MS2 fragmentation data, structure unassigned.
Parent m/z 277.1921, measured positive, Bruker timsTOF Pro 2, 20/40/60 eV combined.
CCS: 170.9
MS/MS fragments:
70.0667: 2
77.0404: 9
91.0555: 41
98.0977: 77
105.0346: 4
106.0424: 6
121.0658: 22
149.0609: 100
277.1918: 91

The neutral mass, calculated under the [M+H]+ assumption, is 277.1921 - 1.0073 = 276.1848 Da.
Candidates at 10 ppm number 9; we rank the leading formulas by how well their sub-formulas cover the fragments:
C16H24N2O2 +3.8 ppm, 96%
C11H25ClN6 +6.9 ppm, 81%
C9H24N8S +1.3 ppm, 69%
The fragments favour C16H24N2O2 (+3.8 ppm; RDBE 6).
The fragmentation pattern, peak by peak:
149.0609 C9H9O2+, loss of C7H16N2
121.0658 C8H9O+, loss of C8H16N2O
98.0977 C6H12N+, loss of C10H13NO2
91.0555 C7H7+, loss of C9H18N2O2
77.0404 C6H5+, loss of C10H20N2O2; phenyl
Formula C16H24N2O2 - structure COc1cc(C(=O)N(C)C2CCN(C)CC2)ccc1C.
